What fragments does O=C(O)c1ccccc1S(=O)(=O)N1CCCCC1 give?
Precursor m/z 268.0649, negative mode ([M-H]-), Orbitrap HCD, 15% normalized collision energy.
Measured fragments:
big peaks [>30%]: 64.9699 [HO2S-],141.0011 [C6H5O2S-],224.0744 [C11H14NO2S-] | mid-size peaks [5-30%]: 63.9621 [O2S-],268.0641 [C12H14NO4S-] | small peaks [<5%]: 148.0434 [C5H10NO2S-]
